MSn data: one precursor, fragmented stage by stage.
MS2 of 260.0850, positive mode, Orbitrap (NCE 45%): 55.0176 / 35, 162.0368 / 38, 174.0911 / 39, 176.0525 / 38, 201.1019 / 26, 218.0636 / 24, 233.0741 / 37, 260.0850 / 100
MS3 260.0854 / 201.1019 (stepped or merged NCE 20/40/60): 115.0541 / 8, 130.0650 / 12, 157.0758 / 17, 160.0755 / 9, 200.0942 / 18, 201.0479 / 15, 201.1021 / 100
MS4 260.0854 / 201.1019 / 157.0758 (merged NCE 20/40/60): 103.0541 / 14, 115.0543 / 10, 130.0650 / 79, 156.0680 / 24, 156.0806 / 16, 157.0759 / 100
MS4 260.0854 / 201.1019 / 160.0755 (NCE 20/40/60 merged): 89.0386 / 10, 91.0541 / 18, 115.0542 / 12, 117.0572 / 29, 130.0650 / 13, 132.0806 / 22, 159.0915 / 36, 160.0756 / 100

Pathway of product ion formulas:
C13H14N3OS+, minus CHNS gives C12H13N2O+, minus C2H4O gives C10H9N2+
C13H14N3OS+, minus CHNS gives C12H13N2O+, minus C2H3N gives C10H10NO+
1. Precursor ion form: [M+H]+
2. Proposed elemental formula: C13H13N3OS
3. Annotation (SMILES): CN1C(=O)CCc2cc(-c3csc(N)n3)ccc21
